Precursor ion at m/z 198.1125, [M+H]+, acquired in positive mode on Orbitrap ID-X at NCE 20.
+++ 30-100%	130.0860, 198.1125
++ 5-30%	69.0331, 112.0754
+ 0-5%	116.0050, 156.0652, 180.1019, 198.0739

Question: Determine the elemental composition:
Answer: C10H15NO3
Question: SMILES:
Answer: O=C(O)C1CCN(C(=O)C2CC2)CC1
